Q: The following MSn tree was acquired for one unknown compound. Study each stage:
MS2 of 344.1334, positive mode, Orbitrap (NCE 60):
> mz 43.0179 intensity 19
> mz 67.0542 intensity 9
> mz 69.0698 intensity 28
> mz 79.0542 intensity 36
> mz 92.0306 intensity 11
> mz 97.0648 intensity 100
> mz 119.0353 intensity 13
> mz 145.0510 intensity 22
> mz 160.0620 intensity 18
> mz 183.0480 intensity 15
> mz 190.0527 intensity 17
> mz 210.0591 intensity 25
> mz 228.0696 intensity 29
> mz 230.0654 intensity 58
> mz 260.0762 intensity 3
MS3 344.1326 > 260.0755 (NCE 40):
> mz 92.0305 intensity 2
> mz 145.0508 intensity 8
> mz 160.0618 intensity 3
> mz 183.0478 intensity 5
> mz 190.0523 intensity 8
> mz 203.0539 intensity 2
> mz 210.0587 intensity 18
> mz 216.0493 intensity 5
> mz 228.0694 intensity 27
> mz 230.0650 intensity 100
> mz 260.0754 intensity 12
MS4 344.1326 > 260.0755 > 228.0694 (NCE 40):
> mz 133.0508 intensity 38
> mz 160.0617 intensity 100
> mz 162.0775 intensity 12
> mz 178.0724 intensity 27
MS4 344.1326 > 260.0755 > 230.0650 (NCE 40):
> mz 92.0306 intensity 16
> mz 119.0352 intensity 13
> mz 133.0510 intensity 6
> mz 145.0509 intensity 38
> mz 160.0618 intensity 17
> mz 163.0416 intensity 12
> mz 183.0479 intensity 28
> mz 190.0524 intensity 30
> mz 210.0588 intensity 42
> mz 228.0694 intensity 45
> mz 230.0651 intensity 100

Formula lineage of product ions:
C14H17F3N5O2+ -(C5H8O)-> C9H9F3N5O+ -(CHF)-> C8H8F2N5O+
C14H17F3N5O2+ -(C5H8O)-> C9H9F3N5O+ -(CH2O)-> C8H7F3N5+
Ionized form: [M+H]+
Give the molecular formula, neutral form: C14H16F3N5O2
Best-matching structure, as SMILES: FC(F)(F)c1nc(N2CCOC3(CCCOC3)C2)c2[nH]cnc2n1
